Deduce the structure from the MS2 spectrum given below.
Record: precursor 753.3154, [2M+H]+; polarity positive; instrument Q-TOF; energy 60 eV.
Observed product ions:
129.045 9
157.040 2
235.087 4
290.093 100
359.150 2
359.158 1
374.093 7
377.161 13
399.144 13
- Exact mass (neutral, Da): 376.1535
- Which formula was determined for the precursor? C42H41N8O6+
- Determine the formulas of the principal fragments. 377.161 C21H21N4O3+; 290.093 C17H12N3O2+; 129.045 C8H5N2+
- Interpret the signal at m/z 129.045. C8H5N2+
- Empirical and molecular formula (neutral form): C21H20N4O3
- RDBE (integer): 14
- Which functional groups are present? amide, benzene ring, morpholine
- Proposed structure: Cc1ccc(NC(=O)c2cnc3ccccc3n2)cc1C(=O)N1CCOCC1
- Substance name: N-[4-methyl-3-(morpholine-4-carbonyl)phenyl]quinoxaline-2-carboxamide
